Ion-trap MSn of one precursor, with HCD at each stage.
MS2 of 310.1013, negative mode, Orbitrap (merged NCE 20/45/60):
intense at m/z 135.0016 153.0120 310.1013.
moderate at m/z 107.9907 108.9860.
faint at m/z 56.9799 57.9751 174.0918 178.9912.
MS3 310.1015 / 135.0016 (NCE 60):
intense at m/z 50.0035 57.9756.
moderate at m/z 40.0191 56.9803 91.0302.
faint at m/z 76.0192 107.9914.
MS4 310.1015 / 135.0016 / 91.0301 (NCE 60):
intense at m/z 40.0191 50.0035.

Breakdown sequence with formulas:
C17H16N3OS-, minus C11H13NO gives C6H3N2S-, minus CS gives C5H3N2-
What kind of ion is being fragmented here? [M-H]-
What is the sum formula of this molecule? C17H17N3OS
Give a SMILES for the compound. c1cc(C(=O)Nc2ccccc2C(C)CC)cc2nsnc12
